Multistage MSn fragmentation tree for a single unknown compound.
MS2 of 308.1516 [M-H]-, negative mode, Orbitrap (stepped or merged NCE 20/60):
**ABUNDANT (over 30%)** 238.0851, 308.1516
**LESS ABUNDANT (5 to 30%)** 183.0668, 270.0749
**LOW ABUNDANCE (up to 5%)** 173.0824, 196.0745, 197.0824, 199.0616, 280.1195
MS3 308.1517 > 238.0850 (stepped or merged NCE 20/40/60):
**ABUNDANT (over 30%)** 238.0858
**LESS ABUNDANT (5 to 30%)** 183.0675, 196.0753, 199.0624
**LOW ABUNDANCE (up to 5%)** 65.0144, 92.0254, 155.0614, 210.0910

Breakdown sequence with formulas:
C17H18N5O- -(C4H8N)-> C13H10N4O-
Q: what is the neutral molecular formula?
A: C17H19N5O
Q: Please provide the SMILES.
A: Cc1cccc(-c2nc3nc(CN4CCCC4)cc(=O)n3[nH]2)c1
Q: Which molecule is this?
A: 2-(3-METHYLPHENYL)-5-[(PYRROLIDIN-1-YL)METHYL]-4H,7H-[1,2,4]TRIAZOLO[1,5-A]PYRIMIDIN-7-ONE
